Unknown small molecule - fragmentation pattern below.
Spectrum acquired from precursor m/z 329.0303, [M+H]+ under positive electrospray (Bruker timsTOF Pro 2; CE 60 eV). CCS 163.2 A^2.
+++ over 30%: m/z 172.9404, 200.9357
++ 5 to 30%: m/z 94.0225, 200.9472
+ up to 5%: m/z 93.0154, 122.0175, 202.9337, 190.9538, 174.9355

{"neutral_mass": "328.0223", "precursor_ion": "C13H15BrFN2O2+", "fragments": "200.9357 C7H3BrFO+; 172.9404 C6H3BrF+; 94.0225 C6H3F+", "formula": "C13H14BrFN2O2", "groups": "amide, benzene ring, pyrrolidine, aryl fluoride, aryl bromide", "smiles": "c1(F)ccc(Br)cc1C(=O)N1CC(C)C(C(N)=O)C1", "name": "(3S,4S)-1-(5-bromo-2-fluorobenzoyl)-4-methylpyrrolidine-3-carboxamide"}
